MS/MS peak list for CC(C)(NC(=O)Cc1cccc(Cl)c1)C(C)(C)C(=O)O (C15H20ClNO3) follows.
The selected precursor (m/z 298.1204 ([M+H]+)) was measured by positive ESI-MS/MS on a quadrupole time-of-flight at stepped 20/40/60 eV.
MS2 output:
mz: [280.1095, 210.0688, 170.0368, 125.0157, 89.0389]
intensity: [21, 17, 69, 100, 10]
ion: ["C15H19ClNO2+", "C11H13ClNO+", "C8H9ClNO+", "C7H6Cl+", "C7H5+"]
CCS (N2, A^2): 165.5
